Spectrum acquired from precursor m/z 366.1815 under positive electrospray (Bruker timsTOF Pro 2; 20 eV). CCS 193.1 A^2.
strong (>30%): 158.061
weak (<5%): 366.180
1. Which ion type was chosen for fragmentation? [M+H]+
2. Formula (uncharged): C21H23N3O3
3. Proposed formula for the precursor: C21H24N3O3+
4. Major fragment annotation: 158.061 C10H8NO+
5. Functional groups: amide; benzene ring; indole; piperidine; furan
6. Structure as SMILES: Cc1occc1C(=O)NC1CCN(C(=O)c2cn(C)c3ccccc23)CC1
